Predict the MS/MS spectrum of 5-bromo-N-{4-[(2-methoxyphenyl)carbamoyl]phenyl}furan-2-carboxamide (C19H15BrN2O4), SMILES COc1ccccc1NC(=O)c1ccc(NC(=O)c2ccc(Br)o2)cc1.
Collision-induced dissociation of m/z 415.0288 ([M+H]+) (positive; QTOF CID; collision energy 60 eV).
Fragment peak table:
dominant, 30-100%	172.924, 121.029, 93.033
intermediate, 5-30%	173.932, 116.934, 171.940
minor, 0-5%	65.039, 144.929, 146.024
